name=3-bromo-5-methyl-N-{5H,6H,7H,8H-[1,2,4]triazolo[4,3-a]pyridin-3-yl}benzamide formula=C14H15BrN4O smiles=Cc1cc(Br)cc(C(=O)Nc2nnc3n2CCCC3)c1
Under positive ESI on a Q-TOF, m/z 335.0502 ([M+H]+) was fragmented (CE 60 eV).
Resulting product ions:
89.0390/26(C7H5+) 90.0468/51(C7H6+) 168.9649/100(C7H6Br+) 196.9599/21(C8H6BrO+)
